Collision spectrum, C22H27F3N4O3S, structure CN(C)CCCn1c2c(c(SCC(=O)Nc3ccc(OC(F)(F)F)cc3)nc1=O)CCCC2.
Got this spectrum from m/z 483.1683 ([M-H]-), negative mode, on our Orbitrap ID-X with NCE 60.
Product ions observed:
big peaks, over 30%: [266.1319 84.9899 181.0430 176.0317]
mid-size peaks, 5 to 30%: [192.0352 278.1320 179.0273 41.9979 324.0947 280.1470 180.0353 409.1838 264.1157 60.9746 234.1598 110.0405 147.0550 195.0583]
small peaks, up to 5%: [166.0326 46.9955]
